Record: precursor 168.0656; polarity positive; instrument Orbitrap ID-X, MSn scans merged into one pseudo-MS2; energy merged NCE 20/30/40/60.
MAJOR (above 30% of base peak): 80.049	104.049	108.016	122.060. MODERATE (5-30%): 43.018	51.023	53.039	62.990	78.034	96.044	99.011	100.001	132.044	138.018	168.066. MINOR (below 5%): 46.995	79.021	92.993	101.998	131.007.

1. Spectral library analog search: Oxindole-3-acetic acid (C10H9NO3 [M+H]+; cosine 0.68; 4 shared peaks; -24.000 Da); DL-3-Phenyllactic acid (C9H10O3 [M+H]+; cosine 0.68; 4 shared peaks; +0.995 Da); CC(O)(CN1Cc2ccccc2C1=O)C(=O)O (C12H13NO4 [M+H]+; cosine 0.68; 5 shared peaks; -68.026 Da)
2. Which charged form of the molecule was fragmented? [M+H]+
3. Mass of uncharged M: 167.0582
4. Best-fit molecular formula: C8H9NO3
5. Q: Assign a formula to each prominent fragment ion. 132.044 C8H6NO+, 122.060 C7H8NO+, 104.049 C7H6N+, 80.049 C5H6N+, 78.034 C5H4N+, 43.018 C2H3O+
6. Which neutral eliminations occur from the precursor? H4O2 (two waters) to 132.044; CH2O2 (formic acid (or H2O + CO)) to 122.060
7. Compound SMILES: CC(O)(C(=O)O)c1ccccn1
